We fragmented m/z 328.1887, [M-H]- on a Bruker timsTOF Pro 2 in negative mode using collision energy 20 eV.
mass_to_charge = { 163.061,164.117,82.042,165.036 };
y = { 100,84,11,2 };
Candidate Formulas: C16H23N7O (-1.3 ppm), C13H29F2N3O2S (+3.4 ppm), C9H28N7O4P (+5.9 ppm), C14H30F2NO3P (+8.6 ppm); 22 CHNOPSFCl formulas within 10 ppm
Formula: C16H23N7O
Fragments: 163.061 C7H7N4O-; 82.042 C3H4N3-
Smiles: O=C(NCCNc1ncccn1)Nc1ccnn1C1CCCCC1
Name: 3-(1-cyclohexyl-1H-pyrazol-5-yl)-1-{2-[(pyrimidin-2-yl)amino]ethyl}urea
